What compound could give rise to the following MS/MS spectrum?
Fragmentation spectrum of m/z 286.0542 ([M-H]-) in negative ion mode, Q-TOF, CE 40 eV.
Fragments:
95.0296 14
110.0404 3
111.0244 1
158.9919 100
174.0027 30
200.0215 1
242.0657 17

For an [M-H]- ion, the uncharged species has mass 286.0542 + 1.0073 = 287.0615 Da.
Elemental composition C12H14FNO4S (-4.5 ppm, RDBE 6), picked from 38 formulas within 10 ppm.
Annotated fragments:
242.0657 C11H13FNO2S-, loss of carbon dioxide (CO2)
174.0027 C6H5FNO2S-, loss of C6H8O2
158.9919 C6H4FO2S-, loss of C6H9NO2
95.0296 C6H4F-, loss of C6H9NO4S
Give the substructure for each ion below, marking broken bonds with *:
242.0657 *C1CCCN(S(=O)(=O)c2ccc(F)cc2)C1
174.0027 *N(*)S(=O)(=O)c1ccc(F)cc1
158.9919 *S(=O)(=O)c1ccc(F)cc1
95.0296 *c1ccc(F)cc1
It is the C12H14FNO4S compound drawn as O=C(O)C1CCCN(S(=O)(=O)c2ccc(F)cc2)C1.
